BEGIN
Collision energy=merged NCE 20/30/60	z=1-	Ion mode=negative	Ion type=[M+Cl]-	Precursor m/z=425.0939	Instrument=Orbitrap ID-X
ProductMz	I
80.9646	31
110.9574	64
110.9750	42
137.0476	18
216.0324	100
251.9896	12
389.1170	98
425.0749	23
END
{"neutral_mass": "390.1249", "candidate_formulas": "C19H22N2O5S (-1.1 ppm), C14H22F4N2O4S (+2.2 ppm), C19H28ClFOS2 (-2.3 ppm), C11H20F6N2O6 (+5.0 ppm); 75 CHNOPSFCl formulas within 5 ppm", "formula": "C19H22N2O5S", "precursor_ion": "C19H22ClN2O5S-", "groups": "lactam, methoxy, sulfonamide, benzene ring", "smiles": "COc1ccc(OC)c(S(=O)(=O)NCC2CC(=O)N(c3ccccc3)C2)c1"}
